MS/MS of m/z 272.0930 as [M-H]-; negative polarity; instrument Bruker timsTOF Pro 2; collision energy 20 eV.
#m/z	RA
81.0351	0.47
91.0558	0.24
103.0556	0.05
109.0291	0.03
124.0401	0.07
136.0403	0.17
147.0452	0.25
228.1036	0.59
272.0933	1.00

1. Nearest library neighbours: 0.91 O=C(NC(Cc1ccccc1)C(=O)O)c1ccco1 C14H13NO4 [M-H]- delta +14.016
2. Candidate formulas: C7H17ClFN5O3 (-0.4 ppm), C15H15NO4 (+0.6 ppm), C8H12FN7O3 (+6.3 ppm), C13H12FN5O (-8.5 ppm), C7H20ClN5O2S (-8.6 ppm); 25 CHNOPSFCl formulas within 10 ppm
3. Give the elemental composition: C15H15NO4
4. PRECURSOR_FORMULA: C15H14NO4-
5. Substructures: carboxylic acid; amide; benzene ring; furan
6. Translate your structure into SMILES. Cc1ccc(C(=O)NC(Cc2ccccc2)C(=O)O)o1
